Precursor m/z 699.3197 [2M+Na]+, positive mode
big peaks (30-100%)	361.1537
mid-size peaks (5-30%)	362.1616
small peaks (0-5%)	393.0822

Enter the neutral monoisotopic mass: 338.1642. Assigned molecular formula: C17H23FN2O4. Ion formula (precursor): C34H46F2N4NaO8+. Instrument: Bruker timsTOF Pro 2. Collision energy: 40 eV. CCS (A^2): 243.8.
